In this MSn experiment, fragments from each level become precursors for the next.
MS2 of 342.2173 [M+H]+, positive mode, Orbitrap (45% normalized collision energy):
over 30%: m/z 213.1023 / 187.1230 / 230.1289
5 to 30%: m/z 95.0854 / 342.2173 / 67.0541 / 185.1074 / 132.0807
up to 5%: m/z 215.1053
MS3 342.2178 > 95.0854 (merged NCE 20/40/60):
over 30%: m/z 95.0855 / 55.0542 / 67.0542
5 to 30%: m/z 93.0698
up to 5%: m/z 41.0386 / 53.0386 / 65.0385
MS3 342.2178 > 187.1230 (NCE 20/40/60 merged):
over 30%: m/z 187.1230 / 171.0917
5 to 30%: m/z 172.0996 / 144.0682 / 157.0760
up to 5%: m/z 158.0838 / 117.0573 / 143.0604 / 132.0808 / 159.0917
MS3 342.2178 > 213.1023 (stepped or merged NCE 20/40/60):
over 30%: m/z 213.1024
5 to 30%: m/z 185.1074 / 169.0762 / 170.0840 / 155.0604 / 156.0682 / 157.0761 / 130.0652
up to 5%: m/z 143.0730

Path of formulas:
C20H28N3O2+ -(C13H17N3O2)-> C7H11+
C20H28N3O2+ -(C8H13NO2)-> C12H15N2+
C20H28N3O2+ -(C7H15NO)-> C13H13N2O+
FORMULA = C20H27N3O2
SMILES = CCc1nc2ccc(C(=O)NC3CCC(CO)CC3)cc2nc1CC
